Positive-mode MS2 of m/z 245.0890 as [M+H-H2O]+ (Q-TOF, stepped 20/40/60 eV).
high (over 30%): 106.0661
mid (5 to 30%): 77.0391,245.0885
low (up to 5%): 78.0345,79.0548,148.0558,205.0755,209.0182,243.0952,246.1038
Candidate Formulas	C14H12F2N2O (+2.0 ppm), C8H14N4O6 (+3.6 ppm), C7H15N6O3P (-7.8 ppm), C9H15FN4O2S (+8.8 ppm); 22 CHNOPSFCl formulas within 10 ppm
Formula	C14H12F2N2O
Fragments	106.0661 C7H8N+, 78.0345 C5H4N+, 77.0391 C6H5+
Smiles	Cc1cccnc1CNC(=O)c1ccc(F)cc1F
Name	2,4-difluoro-N-[(3-methylpyridin-2-yl)methyl]benzamide
